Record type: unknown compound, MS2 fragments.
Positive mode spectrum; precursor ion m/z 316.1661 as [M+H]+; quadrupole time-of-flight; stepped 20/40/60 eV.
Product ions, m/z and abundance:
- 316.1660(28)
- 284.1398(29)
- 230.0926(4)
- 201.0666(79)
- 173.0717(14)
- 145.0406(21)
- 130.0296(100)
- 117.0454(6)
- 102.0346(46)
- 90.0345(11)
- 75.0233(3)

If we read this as [M+H]+, the neutral should be 316.1661 - 1.0073 = 315.1588 Da.
We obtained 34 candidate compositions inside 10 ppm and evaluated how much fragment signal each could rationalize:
C10H21N9OS -0.5 ppm, 46%
C17H21N3O3 +1.7 ppm, 100%
C9H25N5O5S +3.8 ppm, 40%
C12H22ClN7O +4.4 ppm, 40%
C10H18FN9O2 +6.6 ppm, 57%
Given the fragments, C17H21N3O3 is the most plausible formula (+1.7 ppm; RDBE 9).
Interpreting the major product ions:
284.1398 C16H18N3O2+, loss of methanol (CH4O)
201.0666 C11H9N2O2+, loss of C6H13NO
173.0717 C10H9N2O+, loss of C7H13NO2
145.0406 C8H5N2O+, loss of C9H17NO2
130.0296 C8H4NO+, loss of C9H18N2O2
117.0454 C7H5N2+, loss of C10H17NO3
90.0345 C6H4N+, loss of C11H18N2O3
What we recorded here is 2-ethyl-4-(4-methoxypiperidine-1-carbonyl)-1,2-dihydrophthalazin-1-one, with formula C17H21N3O3 and SMILES CCn1nc(C(=O)N2CCC(OC)CC2)c2ccccc2c1=O.
